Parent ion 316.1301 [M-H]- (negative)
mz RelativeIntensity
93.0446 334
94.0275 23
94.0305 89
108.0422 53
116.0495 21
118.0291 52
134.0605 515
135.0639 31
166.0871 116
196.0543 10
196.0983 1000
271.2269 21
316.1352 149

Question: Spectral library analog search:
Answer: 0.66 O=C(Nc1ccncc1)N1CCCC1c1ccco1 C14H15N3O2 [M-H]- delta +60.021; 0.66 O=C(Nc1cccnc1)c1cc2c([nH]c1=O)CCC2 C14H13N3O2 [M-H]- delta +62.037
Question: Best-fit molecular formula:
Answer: C16H19N3O4
Question: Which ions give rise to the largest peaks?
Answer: 196.0983 C10H14NO3-; 134.0605 C8H8NO-; 93.0446 C5H5N2-
Question: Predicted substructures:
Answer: methoxy, urea, pyridine, morpholine, furan
Question: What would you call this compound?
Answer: 3-[5-(methoxymethyl)furan-2-yl]-N-(pyridin-4-yl)morpholine-4-carboxamide
Question: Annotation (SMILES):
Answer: COCc1ccc(C2COCCN2C(=O)Nc2ccncc2)o1
Question: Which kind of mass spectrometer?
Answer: Bruker timsTOF Pro 2
Question: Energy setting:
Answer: 20 eV
Question: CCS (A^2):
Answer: 198.1
